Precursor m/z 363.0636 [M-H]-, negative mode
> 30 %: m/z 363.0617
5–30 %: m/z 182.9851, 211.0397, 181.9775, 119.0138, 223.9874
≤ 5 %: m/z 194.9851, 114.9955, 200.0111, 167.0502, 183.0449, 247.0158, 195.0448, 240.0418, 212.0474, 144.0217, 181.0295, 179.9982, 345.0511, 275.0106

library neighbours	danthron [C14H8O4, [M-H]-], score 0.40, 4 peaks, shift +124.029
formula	C18H17ClO6
name	radicicol
smiles	CC1CC2OC2C=CC=CC(=O)Cc2c(Cl)c(O)cc(O)c2C(=O)O1
reported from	Metacordyceps chlamydosporia, Neocosmospora tenuicristata, Ilyonectria radicicola and others
instrument	Orbitrap ID-X
collision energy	NCE 20/45/60 merged
